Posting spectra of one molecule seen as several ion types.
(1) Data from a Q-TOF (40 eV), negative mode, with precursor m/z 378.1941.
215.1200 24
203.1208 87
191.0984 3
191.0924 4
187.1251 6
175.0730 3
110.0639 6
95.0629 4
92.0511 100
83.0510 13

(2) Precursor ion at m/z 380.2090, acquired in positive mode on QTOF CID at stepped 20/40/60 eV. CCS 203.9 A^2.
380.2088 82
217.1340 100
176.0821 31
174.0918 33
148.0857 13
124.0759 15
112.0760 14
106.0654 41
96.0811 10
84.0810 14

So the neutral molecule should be 379.2014 from 378.1941 as [M-H]-, 379.2017 from 380.2090 as [M+H]+.
Q: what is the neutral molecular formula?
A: C21H25N5O2
Q: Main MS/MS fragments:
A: from the [M+H]+ precursor, 217.1340 C13H17N2O+, 176.0821 C9H10N3O+, 174.0918 C11H12NO+, 124.0759 C7H10NO+, 106.0654 C7H8N+
Q: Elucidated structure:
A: Cc1c(-c2cc(CN3CCCC(C(=O)Nc4ccccc4)C3)on2)cnn1C
